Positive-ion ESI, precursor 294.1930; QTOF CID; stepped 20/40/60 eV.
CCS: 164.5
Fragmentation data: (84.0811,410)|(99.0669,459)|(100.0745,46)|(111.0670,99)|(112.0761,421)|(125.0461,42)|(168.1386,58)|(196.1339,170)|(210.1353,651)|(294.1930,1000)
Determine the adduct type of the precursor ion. [M+H]+
Formulas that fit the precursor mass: C14H23N5O2 (+1.9 ppm), C11H24FN5O3 (-2.0 ppm), C14H31NOS2 (+3.5 ppm), C13H28ClN3O2 (-4.4 ppm); 8 CHNOPSFCl formulas within 10 ppm
Suggest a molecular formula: C14H23N5O2
Do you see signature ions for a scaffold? 84.0811 = tetrahydropyridinium (piperidine type)
What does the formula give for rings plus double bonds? 6
Give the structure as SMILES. CCC(C)C(=O)N1CCCC(C(=O)Nc2ncnn2C)C1
